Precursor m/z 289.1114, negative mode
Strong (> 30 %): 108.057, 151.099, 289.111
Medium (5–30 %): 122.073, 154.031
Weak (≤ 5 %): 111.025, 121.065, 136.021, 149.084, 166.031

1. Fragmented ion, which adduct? [M-H]-
2. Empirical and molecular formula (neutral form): C14H15FN4O2
3. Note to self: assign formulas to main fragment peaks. 166.031 C8H5FNO2-, 154.031 C7H5FNO2-, 151.099 C7H11N4-, 122.073 C6H8N3-, 108.057 C5H6N3-
4. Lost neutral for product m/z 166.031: C6H9N3
5. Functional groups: amide, phenol, benzene ring, pyrrolidine, aryl fluoride
6. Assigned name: 5-fluoro-2-[3-(5-methyl-1H-1,2,4-triazol-3-yl)pyrrolidine-1-carbonyl]phenol
7. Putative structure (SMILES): Cc1nc(C2CCN(C(=O)c3ccc(F)cc3O)C2)n[nH]1
8. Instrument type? Bruker timsTOF Pro 2
9. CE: stepped 20/40/60 eV
